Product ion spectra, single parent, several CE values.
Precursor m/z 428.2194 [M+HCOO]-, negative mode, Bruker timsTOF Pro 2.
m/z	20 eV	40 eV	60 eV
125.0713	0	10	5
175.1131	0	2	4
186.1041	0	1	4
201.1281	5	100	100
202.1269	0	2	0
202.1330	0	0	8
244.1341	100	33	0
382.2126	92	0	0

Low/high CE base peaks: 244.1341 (C15H18NO2-) / 201.1281 (C14H17O-).
FRAGMENTS: 382.2126 C22H28N3O3-, 244.1341 C15H18NO2-, 201.1281 C14H17O-
FORMULA: C22H29N3O3
SMILES: CC(C)c1ccc2c(c1)C1(CCO2)CC1C(=O)NCCc1nc(C(C)C)no1
